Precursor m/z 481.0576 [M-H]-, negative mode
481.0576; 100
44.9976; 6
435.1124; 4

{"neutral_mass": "482.0649", "candidate_formulas": "C20H20ClFN4O3S2 (-0.1 ppm), C21H20Cl2N2O7 (+0.2 ppm), C11H22ClF2N8O3PS2 (-0.4 ppm), C21H15F4N2O5P (-1.2 ppm), C13H23ClF4O10S (+2.5 ppm); 261 CHNOPSFCl formulas within 5 ppm", "formula": "C20H20ClFN4O3S2", "groups": "amide, aniline nitrogen, sulfonamide, benzene ring, pyrrolidine, thiazole, aryl fluoride", "smiles": "Cc1csc(-c2cc(S(=O)(=O)Nc3cc(F)ccc3Cl)cn2CC(=O)N2CCCC2)n1", "instrument": "Orbitrap ID-X", "collision_energy": "20% (normalized)"}
